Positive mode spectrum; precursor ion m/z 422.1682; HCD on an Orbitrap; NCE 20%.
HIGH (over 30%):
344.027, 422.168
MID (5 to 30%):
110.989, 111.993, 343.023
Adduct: [M+Na]+
Neutral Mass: 399.1794
Formula: C21H25N3O5
Precursor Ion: C21H25N3NaO5+
Groups: lactam, methoxy, urea, benzene ring
Smiles: COc1cccc(NC(=O)Nc2ccc3c(c2)N(C)C(=O)C(C)(C)CO3)c1OC
